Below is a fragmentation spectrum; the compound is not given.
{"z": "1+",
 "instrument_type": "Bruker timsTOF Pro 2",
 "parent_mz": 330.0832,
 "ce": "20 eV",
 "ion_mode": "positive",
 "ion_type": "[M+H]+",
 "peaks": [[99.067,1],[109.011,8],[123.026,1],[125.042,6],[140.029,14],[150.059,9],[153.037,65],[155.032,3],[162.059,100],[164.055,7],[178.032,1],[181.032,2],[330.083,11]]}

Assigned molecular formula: C14H19NO4S2
Proposed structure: CSc1ccc(OCC(=O)N(C)C2CCS(=O)(=O)C2)cc1
Compound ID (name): N-(1,1-dioxo-1lambda6-thiolan-3-yl)-N-methyl-2-[4-(methylsulfanyl)phenoxy]acetamide
